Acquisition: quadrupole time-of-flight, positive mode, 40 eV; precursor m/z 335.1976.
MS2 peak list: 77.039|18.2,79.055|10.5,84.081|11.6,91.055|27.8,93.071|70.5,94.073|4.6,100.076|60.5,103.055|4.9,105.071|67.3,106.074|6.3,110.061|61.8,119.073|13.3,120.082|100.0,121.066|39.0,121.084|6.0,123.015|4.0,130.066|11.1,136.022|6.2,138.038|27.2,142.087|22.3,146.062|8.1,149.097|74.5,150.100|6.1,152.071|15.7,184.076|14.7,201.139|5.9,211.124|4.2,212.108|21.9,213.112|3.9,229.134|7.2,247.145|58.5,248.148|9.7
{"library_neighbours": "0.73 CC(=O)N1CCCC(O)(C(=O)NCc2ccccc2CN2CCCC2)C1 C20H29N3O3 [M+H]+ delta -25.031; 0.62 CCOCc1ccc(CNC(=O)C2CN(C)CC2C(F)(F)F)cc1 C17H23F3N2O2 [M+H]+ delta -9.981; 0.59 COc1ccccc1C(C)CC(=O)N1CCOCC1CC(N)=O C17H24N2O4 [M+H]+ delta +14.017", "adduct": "[M+H]+", "neutral_mass": "334.1893", "candidate_formulas": "C16H31O5P (-1.8 ppm), C16H31FN2S2 (-2.8 ppm), C18H26N2O4 (+3.2 ppm), C18H29ClF2O (+8.4 ppm); 29 CHNOPSFCl formulas within 10 ppm", "formula": "C18H26N2O4", "fragments": "149.097 C10H13O+, 120.082 C8H10N+, 93.071 C7H9+", "diagnostic_ions": "91.055 = benzyl/tropylium, 77.039 = phenyl", "smiles": "CCOCc1ccc(CNC(=O)C2(O)CCCN(C(C)=O)C2)cc1"}
